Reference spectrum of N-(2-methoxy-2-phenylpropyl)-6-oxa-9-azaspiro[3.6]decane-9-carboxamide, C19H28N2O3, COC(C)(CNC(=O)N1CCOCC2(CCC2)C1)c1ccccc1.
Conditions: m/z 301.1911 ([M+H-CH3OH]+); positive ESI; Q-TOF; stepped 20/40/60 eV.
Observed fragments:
abundant (above 30% of base peak)	142.1230, 301.1912
less abundant (5-30%)	81.0686, 88.0411, 134.0981, 201.1027
low abundance (below 5%)	196.1819
Ion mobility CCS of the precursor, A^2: 179.1
